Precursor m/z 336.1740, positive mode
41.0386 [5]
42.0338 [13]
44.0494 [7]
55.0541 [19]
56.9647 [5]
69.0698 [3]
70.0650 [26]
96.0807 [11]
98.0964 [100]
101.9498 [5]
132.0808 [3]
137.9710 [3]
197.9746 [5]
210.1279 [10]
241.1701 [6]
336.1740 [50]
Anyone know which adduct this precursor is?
[M+H]+
Neutral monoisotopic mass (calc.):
335.1667
From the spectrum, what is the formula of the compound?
C17H25N3O2S
Assign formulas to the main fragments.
98.0964 C6H12N+; 70.0650 C4H8N+; 55.0541 C4H7+
Double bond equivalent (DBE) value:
7
Compound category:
Indoles
What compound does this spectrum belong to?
naratriptan
Assigned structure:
CNS(=O)(=O)CCc1ccc2[nH]cc(C3CCN(C)CC3)c2c1
Instrument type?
Orbitrap ID-X, MSn scans merged into one pseudo-MS2
Which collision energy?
stepped or merged NCE 20/40/45/60
